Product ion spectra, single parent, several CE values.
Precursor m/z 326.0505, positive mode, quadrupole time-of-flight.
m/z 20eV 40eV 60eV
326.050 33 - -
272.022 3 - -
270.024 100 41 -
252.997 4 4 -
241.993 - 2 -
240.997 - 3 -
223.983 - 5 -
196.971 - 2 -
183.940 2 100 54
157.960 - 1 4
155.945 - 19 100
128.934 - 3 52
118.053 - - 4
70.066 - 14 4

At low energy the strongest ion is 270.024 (C10H13BrN3O+), but at high energy 155.945 (C5H3BrN+) outgrows it.
1. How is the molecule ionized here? [M+H]+
2. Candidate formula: C13H16BrN3O2
3. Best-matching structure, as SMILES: CCC(=O)N1CCC(NC(=O)c2ccncc2Br)C1
